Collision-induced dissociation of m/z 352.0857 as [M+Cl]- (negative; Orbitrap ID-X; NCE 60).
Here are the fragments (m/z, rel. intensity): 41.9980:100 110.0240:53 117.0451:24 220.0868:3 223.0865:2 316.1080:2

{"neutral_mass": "317.1164", "formula": "C19H15N3O2", "diagnostic_ions": "41.9980 = cyanate", "smiles": "O=C(NC(c1ccccc1)c1nc2ccccc2[nH]1)c1ccco1"}
